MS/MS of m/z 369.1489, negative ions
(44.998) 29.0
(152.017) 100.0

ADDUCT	[M+HCOO]-
FORMULA	C16H24N2O3S
FRAGMENTS	44.998 CHO2-
GROUPS	ester, urea, thiophene
SMILES	Cc1c(C)sc(NC(=O)NC2CCCCC2)c1C(=O)OCC
INSTRUMENT	Orbitrap ID-X
COLLISION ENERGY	60% (normalized)
